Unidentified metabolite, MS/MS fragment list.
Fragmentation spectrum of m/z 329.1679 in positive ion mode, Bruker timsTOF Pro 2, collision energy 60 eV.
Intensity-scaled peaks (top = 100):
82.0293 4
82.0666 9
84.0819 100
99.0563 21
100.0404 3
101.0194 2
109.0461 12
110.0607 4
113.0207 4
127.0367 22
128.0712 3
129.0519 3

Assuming [M+H]+, what neutral mass results? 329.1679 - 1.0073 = 328.1606 Da.
Entry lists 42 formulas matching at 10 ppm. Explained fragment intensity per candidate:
C13H23F3N2O4 -1.1 ppm, 99%
C16H22F2N2O3 +2.4 ppm, 100%
C9H19F3N8O2 +7.1 ppm, 98%
Top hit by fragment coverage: C16H22F2N2O3 [+2.4 ppm, RDBE 6]
Interpretation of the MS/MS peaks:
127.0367 C7H5F2+, loss of C9H18N2O3
113.0207 C6H3F2+, loss of C10H20N2O3
99.0563 C4H7N2O+, loss of C12H16F2O2
84.0819 C5H10N+, loss of C11H13F2NO3; tetrahydropyridinium (piperidine type)
82.0666 C5H8N+, loss of C11H15F2NO3
Putative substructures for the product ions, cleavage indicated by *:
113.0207 *c1ccc(F)c(F)c1
84.0819 *C1CCN(*)CC1
82.0666 *C1CCN(*)CC1
What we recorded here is N-[2-(3,4-difluorophenoxy)ethyl]-4-ethoxypiperidine-1-carboxamide, with formula C16H22F2N2O3 and SMILES CCOC1CCN(C(=O)NCCOc2ccc(F)c(F)c2)CC1.
